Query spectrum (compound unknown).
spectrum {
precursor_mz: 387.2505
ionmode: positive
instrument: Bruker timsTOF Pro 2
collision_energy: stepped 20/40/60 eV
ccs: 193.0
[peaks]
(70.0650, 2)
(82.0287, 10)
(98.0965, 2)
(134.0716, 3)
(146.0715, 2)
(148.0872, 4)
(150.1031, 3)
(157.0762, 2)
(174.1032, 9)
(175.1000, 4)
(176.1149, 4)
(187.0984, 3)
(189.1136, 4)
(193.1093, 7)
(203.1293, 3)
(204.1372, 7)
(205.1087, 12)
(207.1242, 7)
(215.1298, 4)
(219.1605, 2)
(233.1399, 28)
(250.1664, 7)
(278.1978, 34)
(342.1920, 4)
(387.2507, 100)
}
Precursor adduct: [M+H]+
Computed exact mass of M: 386.2430
Precursor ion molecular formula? C20H31N6O2+
Main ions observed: 278.1978 C14H24N5O+; 233.1399 C12H17N4O+; 205.1087 C10H13N4O+
Formula: C20H30N6O2
Functional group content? amide; tertiary amine; aniline nitrogen; pyrrolidine; pyrimidine
Identify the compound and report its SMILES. CCc1nocc1CN(C)C(=O)c1nc(C)c(C)c(N2CCC(N(C)C)C2)n1
